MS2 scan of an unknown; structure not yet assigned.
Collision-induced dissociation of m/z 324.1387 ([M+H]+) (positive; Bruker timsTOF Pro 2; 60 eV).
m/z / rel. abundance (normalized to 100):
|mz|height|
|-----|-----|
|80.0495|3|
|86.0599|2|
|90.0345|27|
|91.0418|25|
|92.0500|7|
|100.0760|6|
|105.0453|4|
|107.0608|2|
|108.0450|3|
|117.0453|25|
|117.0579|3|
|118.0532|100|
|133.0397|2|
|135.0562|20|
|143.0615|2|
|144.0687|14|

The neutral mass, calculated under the [M+H]+ assumption, is 324.1387 - 1.0073 = 323.1314 Da.
Candidate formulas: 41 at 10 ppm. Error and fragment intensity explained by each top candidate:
C15H19ClFN5 +0.4 ppm, 100%
C13H15F2N7O +2.5 ppm, 100%
C15H21N3O3S +3.3 ppm, 100%
C12H17N7O4 -8.6 ppm, 100%
Coverage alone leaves C15H21N3O3S and C12H17N7O4 tied. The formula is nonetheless C15H21N3O3S (+3.3 ppm, RDBE 7).
Product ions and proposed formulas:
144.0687 C9H8N2+, loss of C6H14NO3S
118.0532 C7H6N2+, loss of C8H16NO3S
117.0453 C7H5N2+, loss of C8H17NO3S
100.0760 C5H10NO+, loss of C10H12N2O2S
Putative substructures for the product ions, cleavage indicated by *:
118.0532 *c1ccc2c(cnn2*)c1
117.0453 *c1ccc2c(cnn2*)c1
100.0760 *N1CCOCC1C
What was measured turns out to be c12cnn(C(C)C)c1ccc(S(=O)(=O)N1CCOCC1C)c2, i.e. C15H21N3O3S.
